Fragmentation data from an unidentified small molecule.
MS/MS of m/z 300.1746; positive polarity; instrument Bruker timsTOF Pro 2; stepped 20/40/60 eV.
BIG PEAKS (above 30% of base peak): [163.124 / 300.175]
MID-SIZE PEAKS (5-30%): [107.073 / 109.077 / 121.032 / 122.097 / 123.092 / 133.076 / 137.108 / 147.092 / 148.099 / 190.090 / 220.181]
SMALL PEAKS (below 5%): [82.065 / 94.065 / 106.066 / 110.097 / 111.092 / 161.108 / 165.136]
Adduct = [M+H]+
Formula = C14H25N3O2S
Groups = tertiary amine, pyrrolidine, pyrazole
Smiles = Cc1nn(C)c(C)c1C1CCCN1CCCS(C)(=O)=O
Name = 4-[1-(3-methanesulfonylpropyl)pyrrolidin-2-yl]-1,3,5-trimethyl-1H-pyrazole
